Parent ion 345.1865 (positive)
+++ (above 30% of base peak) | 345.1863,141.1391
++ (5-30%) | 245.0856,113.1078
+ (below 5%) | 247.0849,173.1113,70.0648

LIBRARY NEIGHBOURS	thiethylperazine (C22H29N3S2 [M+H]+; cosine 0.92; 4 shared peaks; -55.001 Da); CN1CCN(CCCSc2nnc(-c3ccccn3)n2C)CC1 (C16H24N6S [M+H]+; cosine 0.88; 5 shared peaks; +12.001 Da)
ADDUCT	[M+H]+
FORMULA	C17H24N6S
SMILES	CN1CCN(CCCSc2nnc3n(C)c4ccccc4n23)CC1
INSTRUMENT	Bruker timsTOF Pro 2
COLLISION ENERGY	20 eV
CCS	180.2
